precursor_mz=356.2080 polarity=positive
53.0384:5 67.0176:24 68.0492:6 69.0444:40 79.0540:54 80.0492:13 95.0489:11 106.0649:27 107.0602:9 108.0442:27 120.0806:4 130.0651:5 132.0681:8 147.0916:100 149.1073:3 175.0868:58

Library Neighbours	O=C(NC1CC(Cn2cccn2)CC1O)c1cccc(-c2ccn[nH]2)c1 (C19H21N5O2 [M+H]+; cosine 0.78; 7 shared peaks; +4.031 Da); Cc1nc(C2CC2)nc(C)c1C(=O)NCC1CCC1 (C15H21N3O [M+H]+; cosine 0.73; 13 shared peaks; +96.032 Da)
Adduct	[M+H]+
Neutral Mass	355.2008
Formula	C19H25N5O2
Smiles	Cc1nc(C2CC2)nc(C)c1C(=O)NC1CC(Cn2cccn2)CC1O
Instrument	Orbitrap ID-X
Collision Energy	NCE 60%
